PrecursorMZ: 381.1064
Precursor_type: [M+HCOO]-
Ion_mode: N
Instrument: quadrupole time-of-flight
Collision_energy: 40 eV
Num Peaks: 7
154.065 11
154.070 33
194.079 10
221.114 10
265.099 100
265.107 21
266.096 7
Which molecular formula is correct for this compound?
C17H15F3N2O2
What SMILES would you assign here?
O=C(c1cncc(-c2ccccc2)c1)N1CCC(O)(C(F)(F)F)C1
Title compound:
1-(5-phenylpyridine-3-carbonyl)-3-(trifluoromethyl)pyrrolidin-3-ol
